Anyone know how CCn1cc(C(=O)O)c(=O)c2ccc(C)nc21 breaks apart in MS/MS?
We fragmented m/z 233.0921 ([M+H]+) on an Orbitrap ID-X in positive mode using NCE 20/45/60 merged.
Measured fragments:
233.092	100	C12H13N2O3+
215.082	9	C12H11N2O2+
205.061	59	C10H9N2O3+
187.050	27	C10H7N2O2+
159.055	37	C9H7N2O+
143.060	2	C9H7N2+
131.060	23	C8H7N2+
104.049	18
